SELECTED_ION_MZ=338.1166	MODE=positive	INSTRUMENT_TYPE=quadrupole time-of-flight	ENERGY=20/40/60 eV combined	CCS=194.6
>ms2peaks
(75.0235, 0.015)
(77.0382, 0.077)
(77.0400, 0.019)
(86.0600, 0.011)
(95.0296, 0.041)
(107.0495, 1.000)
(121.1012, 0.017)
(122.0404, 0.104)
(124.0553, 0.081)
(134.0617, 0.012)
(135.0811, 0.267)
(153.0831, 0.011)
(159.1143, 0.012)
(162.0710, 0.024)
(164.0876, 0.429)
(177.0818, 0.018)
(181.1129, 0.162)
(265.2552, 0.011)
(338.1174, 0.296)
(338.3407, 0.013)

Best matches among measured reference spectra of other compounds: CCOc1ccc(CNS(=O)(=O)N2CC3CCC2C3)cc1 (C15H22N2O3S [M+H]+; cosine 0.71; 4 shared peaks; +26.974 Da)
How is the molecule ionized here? [M+Na]+
Mass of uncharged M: 315.1271
Give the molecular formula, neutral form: C18H18FNO3
Precursor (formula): C18H18FNNaO3+
IHD? 10
Which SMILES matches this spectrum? CC(C)OC(=O)c1ccc(NC(=O)Cc2ccccc2F)cc1
